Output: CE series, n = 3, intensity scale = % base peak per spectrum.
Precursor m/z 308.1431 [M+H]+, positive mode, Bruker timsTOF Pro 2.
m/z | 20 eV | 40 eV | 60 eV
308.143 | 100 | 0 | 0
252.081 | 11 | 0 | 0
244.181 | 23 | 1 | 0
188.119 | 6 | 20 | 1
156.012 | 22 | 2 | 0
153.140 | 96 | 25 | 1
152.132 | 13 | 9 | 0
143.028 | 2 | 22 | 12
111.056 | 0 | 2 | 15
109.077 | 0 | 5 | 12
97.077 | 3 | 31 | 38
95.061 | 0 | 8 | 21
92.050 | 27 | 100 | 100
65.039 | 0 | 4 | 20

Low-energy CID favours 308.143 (C15H22N3O2S+), whereas high-energy CID favours 92.050 (C6H6N+).
- What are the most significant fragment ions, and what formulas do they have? 252.081 C11H14N3O2S+, 156.012 C6H6NO2S+, 153.140 C9H17N2+, 152.132 C9H16N2+, 143.028 C5H7N2OS+, 109.077 C6H9N2+, 97.077 C5H9N2+, 95.061 C5H7N2+
- Top-ranked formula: C15H21N3O2S
- Write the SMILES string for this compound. Cc1nc(S(=O)(=O)Cc2ccccn2)n(CC(C)C)c1C
